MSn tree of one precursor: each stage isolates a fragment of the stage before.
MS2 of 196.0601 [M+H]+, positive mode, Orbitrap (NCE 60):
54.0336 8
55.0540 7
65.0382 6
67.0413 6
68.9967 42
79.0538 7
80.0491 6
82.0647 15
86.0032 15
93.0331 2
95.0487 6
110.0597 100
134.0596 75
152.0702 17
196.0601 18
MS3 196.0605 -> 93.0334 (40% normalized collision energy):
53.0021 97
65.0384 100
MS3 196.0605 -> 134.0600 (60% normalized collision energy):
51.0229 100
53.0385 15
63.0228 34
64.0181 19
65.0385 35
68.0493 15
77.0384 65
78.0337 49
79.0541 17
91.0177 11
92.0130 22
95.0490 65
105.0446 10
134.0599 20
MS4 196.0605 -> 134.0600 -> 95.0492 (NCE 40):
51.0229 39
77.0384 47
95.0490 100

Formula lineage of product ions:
C9H10NO4+ -(CH2O3)-> C8H8NO+ -(C2HN)-> C6H7O+
Formula	C9H9NO4
Smiles	O=C(O)c1c(O)cc(=O)n2c1CCC2
Name	7-hydroxy-5-oxo-1,2,3,5-tetrahydroindolizine-8-carboxylic acid
